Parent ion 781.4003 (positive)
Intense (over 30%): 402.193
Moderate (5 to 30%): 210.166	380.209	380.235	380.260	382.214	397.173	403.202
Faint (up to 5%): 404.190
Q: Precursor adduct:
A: [2M+Na]+
Q: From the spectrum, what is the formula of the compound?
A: C18H29N5O2S
Q: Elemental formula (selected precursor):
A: C36H58N10NaO4S2+
Q: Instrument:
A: Bruker timsTOF Pro 2
Q: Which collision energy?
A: 20/40/60 eV combined
Q: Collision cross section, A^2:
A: 270.0
